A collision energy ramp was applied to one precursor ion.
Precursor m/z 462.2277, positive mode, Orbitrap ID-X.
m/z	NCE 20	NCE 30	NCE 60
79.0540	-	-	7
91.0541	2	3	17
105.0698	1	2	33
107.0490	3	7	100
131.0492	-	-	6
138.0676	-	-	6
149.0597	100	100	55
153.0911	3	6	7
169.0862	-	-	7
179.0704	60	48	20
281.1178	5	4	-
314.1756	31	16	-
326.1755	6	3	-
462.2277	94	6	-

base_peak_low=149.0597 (C9H9O2+); base_peak_high=107.0490 (C7H7O+)
{"adduct": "[M+H]+", "fragments": "314.1756 C19H24NO3+; 179.0704 C10H11O3+; 149.0597 C9H9O2+; 107.0490 C7H7O+; 105.0698 C8H9+; 91.0541 C7H7+", "formula": "C28H31NO5", "smiles": "COc1cc(C(=O)N(CCCc2ccccc2)Cc2ccc(CC(=O)O)cc2)cc(OC)c1C"}
